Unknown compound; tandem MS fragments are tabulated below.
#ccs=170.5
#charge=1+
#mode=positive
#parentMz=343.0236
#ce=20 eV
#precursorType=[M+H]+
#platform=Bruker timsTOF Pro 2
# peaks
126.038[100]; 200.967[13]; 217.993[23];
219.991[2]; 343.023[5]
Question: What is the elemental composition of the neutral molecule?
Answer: C12H15BrN4OS
Question: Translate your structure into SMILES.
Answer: CCc1n[nH]c(C(=O)NC(C)(C)c2nccs2)c1Br
